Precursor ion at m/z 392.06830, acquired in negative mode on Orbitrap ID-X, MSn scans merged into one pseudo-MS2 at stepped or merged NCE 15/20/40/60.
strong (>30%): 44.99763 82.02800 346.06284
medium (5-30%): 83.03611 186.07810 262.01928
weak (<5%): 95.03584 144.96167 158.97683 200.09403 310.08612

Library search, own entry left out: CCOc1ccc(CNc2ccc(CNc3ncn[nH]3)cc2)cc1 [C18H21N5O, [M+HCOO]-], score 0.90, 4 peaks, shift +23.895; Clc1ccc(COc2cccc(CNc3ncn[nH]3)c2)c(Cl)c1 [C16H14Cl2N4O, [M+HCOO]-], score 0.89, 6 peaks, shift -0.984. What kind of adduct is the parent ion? [M+HCOO]-. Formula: C16H15Cl2N5. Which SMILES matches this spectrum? Clc1cccc(Cl)c1CNc1ccc(CNc2ncn[nH]2)cc1. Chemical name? N-{4-[(2,6-dichlorobenzyl)amino]benzyl}-1H-1,2,4-triazol-5-amine.
